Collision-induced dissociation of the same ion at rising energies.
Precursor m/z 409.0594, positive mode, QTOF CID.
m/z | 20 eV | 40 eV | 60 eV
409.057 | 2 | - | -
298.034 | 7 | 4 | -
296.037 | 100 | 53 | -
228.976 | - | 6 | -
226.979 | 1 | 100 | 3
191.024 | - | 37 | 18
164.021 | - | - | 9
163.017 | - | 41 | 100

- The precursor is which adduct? [M+H]+
- What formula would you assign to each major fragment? 296.037 C11H10F4NO2S+; 226.979 C7H3F4O2S+; 191.024 C4H7N4O3S+
- What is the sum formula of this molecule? C14H12F4N4O4S
- Top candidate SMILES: NC(=O)c1noc(C2CCCN2S(=O)(=O)c2ccc(F)c(C(F)(F)F)c2)n1
